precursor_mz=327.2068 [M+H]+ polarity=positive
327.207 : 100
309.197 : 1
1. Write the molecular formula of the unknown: C20H26N2O2
2. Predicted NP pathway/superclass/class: Alkaloids; Tryptophan alkaloids
3. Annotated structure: CCC1CN2CCC1CC2C(O)c1ccnc2ccc(OC)cc12
4. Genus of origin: Cinchona
5. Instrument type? Orbitrap ID-X
6. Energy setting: NCE 20
